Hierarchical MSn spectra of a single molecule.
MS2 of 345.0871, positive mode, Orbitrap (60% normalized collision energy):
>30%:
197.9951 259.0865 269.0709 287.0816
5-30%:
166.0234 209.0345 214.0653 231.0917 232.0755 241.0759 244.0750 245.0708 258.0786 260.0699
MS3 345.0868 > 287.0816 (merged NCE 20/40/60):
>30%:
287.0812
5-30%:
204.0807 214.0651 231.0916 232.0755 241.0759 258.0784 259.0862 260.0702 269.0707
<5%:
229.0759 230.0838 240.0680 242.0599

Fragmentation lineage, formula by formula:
C20H13N2O4+ -(C2H2O2)-> C18H11N2O2+
Q: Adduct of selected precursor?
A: [M+H]+
Q: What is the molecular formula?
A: C20H12N2O4
Q: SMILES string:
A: c1cc2c(cc1-c1c3c([nH]c(=O)c1C#N)-c1ccccc1OC3)OCO2
